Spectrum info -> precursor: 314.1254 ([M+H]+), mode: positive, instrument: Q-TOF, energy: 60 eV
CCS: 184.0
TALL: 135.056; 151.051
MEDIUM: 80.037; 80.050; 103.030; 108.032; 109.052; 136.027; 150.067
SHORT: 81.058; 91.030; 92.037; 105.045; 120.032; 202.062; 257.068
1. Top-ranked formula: C15H15N5O3
2. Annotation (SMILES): CCCn1nc(-c2nc(-c3ccc(=O)n(C)c3)no2)ccc1=O
